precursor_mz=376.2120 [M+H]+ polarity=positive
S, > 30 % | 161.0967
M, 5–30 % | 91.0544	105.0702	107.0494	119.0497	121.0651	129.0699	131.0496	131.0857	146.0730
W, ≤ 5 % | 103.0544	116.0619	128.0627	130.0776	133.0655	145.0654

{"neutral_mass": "375.2046", "formula": "C21H29NO5", "fragments": "161.0967 C11H13O+; 146.0730 C10H10O+; 121.0651 C8H9O+; 119.0497 C8H7O+; 91.0544 C7H7+", "rdbe": "8", "groups": "carboxylic acid, amide, methoxy, benzene ring", "smiles": "C1Cc2cc(OC)ccc2C(CC(=O)N(CCC(=O)O)C2CCOCC2)C1", "instrument": "Bruker timsTOF Pro 2", "collision_energy": "60 eV", "ccs": "181.9"}
